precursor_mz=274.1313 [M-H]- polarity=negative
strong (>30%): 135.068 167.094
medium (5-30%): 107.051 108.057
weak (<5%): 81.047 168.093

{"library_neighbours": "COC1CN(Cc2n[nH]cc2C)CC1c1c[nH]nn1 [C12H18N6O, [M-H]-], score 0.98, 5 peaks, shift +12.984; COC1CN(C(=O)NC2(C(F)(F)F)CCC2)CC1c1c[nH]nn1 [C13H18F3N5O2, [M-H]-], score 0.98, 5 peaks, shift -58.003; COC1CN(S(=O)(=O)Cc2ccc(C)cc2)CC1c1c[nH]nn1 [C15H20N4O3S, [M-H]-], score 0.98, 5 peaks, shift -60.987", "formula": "C13H17N5O2", "precursor_ion": "C13H16N5O2-", "smiles": "C1(OC)CN(C(=O)c2cc[nH]c2C)CC1c1c[nH]nn1", "instrument": "Bruker timsTOF Pro 2", "collision_energy": "40 eV", "ccs": "170.1"}
